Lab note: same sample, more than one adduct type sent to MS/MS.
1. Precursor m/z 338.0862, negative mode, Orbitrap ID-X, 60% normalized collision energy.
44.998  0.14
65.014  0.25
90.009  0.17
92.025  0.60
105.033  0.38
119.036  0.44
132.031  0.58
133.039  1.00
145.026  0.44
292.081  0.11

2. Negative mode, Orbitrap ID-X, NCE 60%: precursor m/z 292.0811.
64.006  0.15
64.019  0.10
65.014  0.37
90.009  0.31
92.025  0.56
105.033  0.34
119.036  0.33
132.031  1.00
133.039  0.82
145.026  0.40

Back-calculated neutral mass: 293.0880 from 338.0862 as [M+HCOO]-, 293.0884 from 292.0811 as [M-H]-.
What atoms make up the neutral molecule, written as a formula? C13H10F3N5
Exercise: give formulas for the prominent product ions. from the [M-H]- precursor, 145.026 C7H4F3-; 133.039 C5H3N5-; 132.031 C5H2N5-; 119.036 C5H3N4-
Structure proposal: c1ccc(C(F)(F)F)cc1CNc1ncnc2[nH]ncc12
